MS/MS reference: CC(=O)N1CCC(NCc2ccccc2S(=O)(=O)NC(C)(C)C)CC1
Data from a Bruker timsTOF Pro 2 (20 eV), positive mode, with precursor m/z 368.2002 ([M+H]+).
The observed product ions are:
368.2007 100 C18H30N3O3S+
312.1378 74 C14H22N3O3S+
295.1114 62 C14H19N2O3S+
126.0915 24 C7H12NO+
84.0813 6 C5H10N+
199.0539 5
182.0271 2 C8H8NO2S+
170.0275 2 C7H8NO2S+
Ion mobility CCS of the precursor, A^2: 189.4
